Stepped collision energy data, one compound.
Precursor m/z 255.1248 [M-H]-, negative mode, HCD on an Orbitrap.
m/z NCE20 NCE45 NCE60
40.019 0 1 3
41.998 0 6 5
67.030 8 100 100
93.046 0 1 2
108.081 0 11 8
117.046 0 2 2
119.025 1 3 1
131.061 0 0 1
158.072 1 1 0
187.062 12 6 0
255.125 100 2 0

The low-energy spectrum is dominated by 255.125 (C14H15N4O-), the high-energy spectrum by 67.030 (C3H3N2-).
{"formula": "C14H16N4O", "smiles": "c1cc(NC(=O)c2ccnn2C2CCCC2)ccn1"}
